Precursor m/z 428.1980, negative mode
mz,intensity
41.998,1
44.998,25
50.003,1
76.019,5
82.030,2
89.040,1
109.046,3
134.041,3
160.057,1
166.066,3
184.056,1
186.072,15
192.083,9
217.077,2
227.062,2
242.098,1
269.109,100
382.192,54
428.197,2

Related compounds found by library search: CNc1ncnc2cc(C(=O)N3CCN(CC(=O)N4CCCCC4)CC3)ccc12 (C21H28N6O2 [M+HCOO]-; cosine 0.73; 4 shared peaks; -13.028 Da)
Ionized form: [M+HCOO]-
Give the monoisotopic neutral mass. 383.2009
Which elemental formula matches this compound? C22H26FN3O2
MS2 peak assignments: 382.192 C22H25FN3O2-; 192.083 C11H11FNO-; 186.072 C12H9FN-
NEUTRAL_LOSSES: CH2O2 (formic acid from the adduct) to 382.192
Compound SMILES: Cc1c(F)cc(C(=O)NC2CC2)cc1-c1ccc(C(=O)NCC(C)(C)C)cn1
Known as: Losmapimod
MS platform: Orbitrap ID-X, MSn scans merged into one pseudo-MS2
CE: stepped or merged NCE 15/20/40/60
